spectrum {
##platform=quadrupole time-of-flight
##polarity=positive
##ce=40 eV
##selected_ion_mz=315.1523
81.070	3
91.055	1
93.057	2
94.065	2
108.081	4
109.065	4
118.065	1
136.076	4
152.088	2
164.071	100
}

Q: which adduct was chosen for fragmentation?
[M+H]+
Uncharged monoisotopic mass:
314.1442
Which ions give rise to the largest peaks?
164.071 C9H10NO2+, 136.076 C8H10NO+, 108.081 C7H10N+
What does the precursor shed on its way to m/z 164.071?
C6H11F2NO
Give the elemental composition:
C15H20F2N2O3
Functional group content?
amide; alcohol; pyridine; piperidine
Structure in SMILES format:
n1c(O)c(C(=O)N2CCC(O)(C(F)F)CC2)cc(C)c1CC
